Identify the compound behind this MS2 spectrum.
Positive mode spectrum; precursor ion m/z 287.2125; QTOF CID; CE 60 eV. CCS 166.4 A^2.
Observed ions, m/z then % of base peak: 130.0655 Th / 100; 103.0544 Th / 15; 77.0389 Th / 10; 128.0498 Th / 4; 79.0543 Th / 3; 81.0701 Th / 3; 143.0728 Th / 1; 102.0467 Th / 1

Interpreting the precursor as [M+H]+ gives M = 287.2125 - 1.0073, i.e. 286.2052 Da.
8 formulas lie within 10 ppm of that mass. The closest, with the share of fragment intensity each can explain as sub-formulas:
C15H27FN2O2 -1.5 ppm, 4%
C18H26N2O +2.5 ppm, 100%
C16H31O2P -3.3 ppm, 4%
C11H23FN8 +7.9 ppm, 13%
On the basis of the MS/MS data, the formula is C18H26N2O (+2.5 ppm; 7 rings and double bonds).
Reading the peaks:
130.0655 C9H8N+, loss of C9H19NO; indolylmethyl (quinolinium)
128.0498 C9H6N+, loss of C9H21NO
77.0389 C6H5+, loss of C12H22N2O; phenyl
Pretty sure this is 3-{[4-(1H-indol-3-yl)butan-2-yl]amino}cyclohexan-1-ol, C18H26N2O, SMILES CC(CCc1c[nH]c2ccccc12)NC1CCCC(O)C1.
Stereochemistry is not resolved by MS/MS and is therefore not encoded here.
